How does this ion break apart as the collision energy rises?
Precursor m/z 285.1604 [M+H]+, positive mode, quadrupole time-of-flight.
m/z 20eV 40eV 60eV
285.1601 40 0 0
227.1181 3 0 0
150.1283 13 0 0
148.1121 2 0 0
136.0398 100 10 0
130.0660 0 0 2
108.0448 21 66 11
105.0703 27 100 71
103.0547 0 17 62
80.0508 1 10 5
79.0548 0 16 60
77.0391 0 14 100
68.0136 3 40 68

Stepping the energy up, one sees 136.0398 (C7H6NO2+) lose its lead to 77.0391 (C6H5+).
What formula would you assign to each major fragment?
150.1283 C10H16N+; 136.0398 C7H6NO2+; 108.0448 C6H6NO+; 105.0703 C8H9+; 103.0547 C8H7+; 79.0548 C6H7+; 77.0391 C6H5+; 68.0136 C3H2NO+
Provide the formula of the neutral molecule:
C17H20N2O2
Predicted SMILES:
CCN(CCc1ccccc1)C(=O)c1conc1C1CC1
